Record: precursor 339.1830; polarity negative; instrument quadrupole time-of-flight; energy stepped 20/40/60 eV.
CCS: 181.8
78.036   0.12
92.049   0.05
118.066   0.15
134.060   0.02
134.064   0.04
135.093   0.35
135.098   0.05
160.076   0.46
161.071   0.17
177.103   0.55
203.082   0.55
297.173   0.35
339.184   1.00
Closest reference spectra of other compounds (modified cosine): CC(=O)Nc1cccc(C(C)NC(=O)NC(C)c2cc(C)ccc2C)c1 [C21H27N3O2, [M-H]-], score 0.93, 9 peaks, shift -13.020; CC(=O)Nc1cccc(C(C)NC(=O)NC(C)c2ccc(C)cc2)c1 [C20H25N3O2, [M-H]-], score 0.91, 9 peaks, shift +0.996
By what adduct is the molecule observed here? [M-H]-
Mass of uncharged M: 340.1899
Candidate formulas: C11H26ClFN8O (+0.2 ppm), C10H26FN8O2P (+0.7 ppm), C12H24N10S (-1.0 ppm), C19H24N4O2 (+1.0 ppm); 38 CHNOPSFCl formulas within 10 ppm
What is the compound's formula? C19H24N4O2
What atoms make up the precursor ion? C19H23N4O2-
Which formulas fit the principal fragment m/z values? 297.173 C17H21N4O-, 203.082 C11H11N2O2-, 177.103 C10H13N2O-, 161.071 C9H9N2O-, 160.076 C10H10NO-, 135.093 C8H11N2-, 118.066 C8H8N-, 78.036 C5H4N-
NEUTRAL_LOSSES: C2H2O (ketene) to 297.173
What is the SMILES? CCC(NC(=O)NC(C)c1cccc(NC(C)=O)c1)c1ccncc1
Compound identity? N-{3-[1-({[1-(pyridin-4-yl)propyl]carbamoyl}amino)ethyl]phenyl}acetamide
